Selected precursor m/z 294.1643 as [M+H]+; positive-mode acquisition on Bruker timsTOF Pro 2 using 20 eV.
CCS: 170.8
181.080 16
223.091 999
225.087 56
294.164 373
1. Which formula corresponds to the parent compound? C15H23N3OS
2. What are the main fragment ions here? 223.091 C11H15N2OS+
3. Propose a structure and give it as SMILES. CC(C)c1cnc(SCC(=O)N(C)C2CC2)n1C1CC1
